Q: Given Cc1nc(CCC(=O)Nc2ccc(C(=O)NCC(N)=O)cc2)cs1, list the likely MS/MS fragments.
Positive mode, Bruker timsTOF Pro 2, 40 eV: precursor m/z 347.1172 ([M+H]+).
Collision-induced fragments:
+ (below 5%)	85.0117, 120.0451 [C7H6NO+]
+++ (above 30% of base peak)	154.0328 [C7H8NOS+], 126.0380 [C6H8NS+], 112.0224 [C5H6NS+]
